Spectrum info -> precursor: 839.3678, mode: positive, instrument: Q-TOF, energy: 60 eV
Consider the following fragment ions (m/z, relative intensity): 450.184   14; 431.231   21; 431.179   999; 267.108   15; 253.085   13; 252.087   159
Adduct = [2M+Na]+
Formula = C19H23F3N6O
Smiles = Cc1cc(C)nc(-n2nc(C)cc2NC(=O)CN2CCCC3C2C3C(F)(F)F)n1
